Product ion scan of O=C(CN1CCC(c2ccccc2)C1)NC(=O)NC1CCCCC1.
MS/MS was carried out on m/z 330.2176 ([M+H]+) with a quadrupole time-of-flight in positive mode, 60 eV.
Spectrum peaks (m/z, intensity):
68.049 (5), 85.040 (11), 91.054 (100), 103.055 (5), 105.070 (3), 115.055 (8), 116.062 (15), 128.062 (4), 129.071 (18), 131.086 (100), 143.086 (3), 160.112 (38)
Ion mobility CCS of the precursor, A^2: 192.0
